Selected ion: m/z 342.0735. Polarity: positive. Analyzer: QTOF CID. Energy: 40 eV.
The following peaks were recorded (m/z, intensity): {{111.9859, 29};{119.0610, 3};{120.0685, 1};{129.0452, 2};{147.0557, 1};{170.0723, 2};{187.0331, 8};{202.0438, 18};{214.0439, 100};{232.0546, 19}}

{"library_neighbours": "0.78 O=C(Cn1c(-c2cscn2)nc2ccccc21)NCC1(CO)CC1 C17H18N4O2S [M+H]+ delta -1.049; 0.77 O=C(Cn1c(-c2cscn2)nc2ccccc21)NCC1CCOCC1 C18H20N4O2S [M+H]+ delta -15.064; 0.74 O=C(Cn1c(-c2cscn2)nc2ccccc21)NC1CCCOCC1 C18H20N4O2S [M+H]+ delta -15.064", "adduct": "[M+H]+", "candidate_formulas": "C13H12FN3O7 (+0.9 ppm), C17H15N3OS2 (+1.7 ppm), C10H16ClF4NO5 (+2.7 ppm), C13H15N3O6S (-5.7 ppm), C21H11NO4 (-7.6 ppm); 96 CHNOPSFCl formulas within 10 ppm", "formula": "C17H15N3OS2", "groups": "amide; aniline nitrogen; benzene ring; thiophene; thiazole", "smiles": "O=C(Nc1ccccc1N1CCc2sccc2C1)c1cscn1", "name": "N-(2-{4H,5H,6H,7H-thieno[3,2-c]pyridin-5-yl}phenyl)-1,3-thiazole-4-carboxamide"}
